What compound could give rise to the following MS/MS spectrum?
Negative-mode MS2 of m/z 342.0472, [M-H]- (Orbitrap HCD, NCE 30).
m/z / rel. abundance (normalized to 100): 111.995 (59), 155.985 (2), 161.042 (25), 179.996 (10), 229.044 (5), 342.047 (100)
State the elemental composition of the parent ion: C17H13ClN3OS-. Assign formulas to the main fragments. 229.044 C12H9N2OS-, 111.995 C5H3ClN-. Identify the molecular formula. C17H14ClN3OS. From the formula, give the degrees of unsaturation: 12. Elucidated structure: Cc1ccc(-c2csc(NC(=O)c3cccnc3Cl)n2)c(C)c1.
